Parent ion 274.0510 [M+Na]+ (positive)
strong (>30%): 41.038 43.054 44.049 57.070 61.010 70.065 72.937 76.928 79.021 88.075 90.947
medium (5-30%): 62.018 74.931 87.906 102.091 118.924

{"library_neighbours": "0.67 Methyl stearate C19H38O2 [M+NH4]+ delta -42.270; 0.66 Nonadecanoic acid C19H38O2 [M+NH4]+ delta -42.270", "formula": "C12H13NO3S", "precursor_ion": "C12H13NNaO3S+", "fragments": "57.070 C4H9+; 43.054 C3H7+; 41.038 C3H5+", "groups": "carboxylic acid; benzene ring", "smiles": "CC(C)C(C(=O)O)n1sc2ccccc2c1=O", "instrument": "Orbitrap ID-X", "collision_energy": "60% (normalized)"}
